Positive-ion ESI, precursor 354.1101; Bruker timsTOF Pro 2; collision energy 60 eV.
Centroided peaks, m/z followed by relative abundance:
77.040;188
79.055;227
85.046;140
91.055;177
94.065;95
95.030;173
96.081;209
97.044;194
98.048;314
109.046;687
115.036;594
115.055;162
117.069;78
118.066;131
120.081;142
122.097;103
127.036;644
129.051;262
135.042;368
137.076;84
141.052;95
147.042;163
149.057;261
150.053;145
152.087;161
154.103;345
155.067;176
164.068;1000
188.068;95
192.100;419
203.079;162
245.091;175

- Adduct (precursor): [M+H]+
- What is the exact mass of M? 353.1021
- What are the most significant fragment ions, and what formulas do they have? 192.100 C9H13F3N+; 164.068 C7H9F3N+; 135.042 C6H6F3+; 127.036 C7H5F2+; 115.036 C6H5F2+
- What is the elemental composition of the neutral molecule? C13H18F3N3O3S
- Proposed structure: O=S(=O)(c1c(N)noc1C)N1CCC(C(F)(F)F)C2(CCC2)C1
- Record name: 5-methyl-4-{[9-(trifluoromethyl)-6-azaspiro[3.5]nonan-6-yl]sulfonyl}-1,2-oxazol-3-amine
